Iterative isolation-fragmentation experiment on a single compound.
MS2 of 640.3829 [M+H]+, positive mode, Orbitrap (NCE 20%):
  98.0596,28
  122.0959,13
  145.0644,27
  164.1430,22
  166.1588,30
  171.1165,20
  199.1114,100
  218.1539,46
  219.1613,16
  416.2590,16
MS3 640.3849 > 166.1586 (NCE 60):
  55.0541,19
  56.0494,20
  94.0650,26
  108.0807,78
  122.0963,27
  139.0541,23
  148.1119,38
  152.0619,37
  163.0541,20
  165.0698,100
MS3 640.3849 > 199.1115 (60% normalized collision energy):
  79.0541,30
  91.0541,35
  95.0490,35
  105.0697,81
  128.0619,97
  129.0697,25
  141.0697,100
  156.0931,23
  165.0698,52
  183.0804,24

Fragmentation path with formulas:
C37H54NO8+ -(C26H34O8)-> C11H20N+
FORMULA: C37H53NO8
CLASS: Milbemycins
SMILES: C1=CC=C2COC3C(O)C(C)=CC(C(=O)OC4CC(CC=C(C)CC1C)OC1(CC(=NOC)C(C)C(C(C)=CC(C)C)O1)C4)C23O
NAME: Moxidectin
